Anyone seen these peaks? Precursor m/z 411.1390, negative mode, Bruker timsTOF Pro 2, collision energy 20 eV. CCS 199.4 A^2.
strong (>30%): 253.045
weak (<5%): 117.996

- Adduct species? [M+HCOO]-
- So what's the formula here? C18H23FN2O3S
- Which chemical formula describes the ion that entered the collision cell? C19H24FN2O5S-
- The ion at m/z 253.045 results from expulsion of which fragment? C8H14O3
- What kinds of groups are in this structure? sulfone; alcohol; benzene ring; pyrazole; aryl fluoride
- Write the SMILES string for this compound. O=S(=O)(Cc1ccn(-c2ccc(F)cc2)n1)CC(O)C1CCCCC1
